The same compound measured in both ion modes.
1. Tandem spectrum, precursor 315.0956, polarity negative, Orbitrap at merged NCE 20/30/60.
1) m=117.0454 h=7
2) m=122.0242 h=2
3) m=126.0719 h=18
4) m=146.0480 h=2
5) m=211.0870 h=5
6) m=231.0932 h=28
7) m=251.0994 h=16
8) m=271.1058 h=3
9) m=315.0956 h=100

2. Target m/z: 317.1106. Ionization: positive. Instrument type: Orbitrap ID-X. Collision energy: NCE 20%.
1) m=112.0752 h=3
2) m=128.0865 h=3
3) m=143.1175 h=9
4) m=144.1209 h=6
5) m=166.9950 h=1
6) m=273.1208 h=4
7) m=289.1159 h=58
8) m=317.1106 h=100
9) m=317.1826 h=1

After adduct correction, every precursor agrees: 316.1029 from 315.0956 as [M-H]-, 316.1033 from 317.1106 as [M+H]+.
{"formula": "C14H15F3N2O3", "fragments": "from the [M+H]+ precursor, 289.1159 C13H16F3N2O2+, 273.1208 C13H16F3N2O+, 112.0752 C6H10NO+", "smiles": "OC(=O)c1cc(C(=O)N2CCC(C(F)(F)F)C2(C)C)ccn1"}
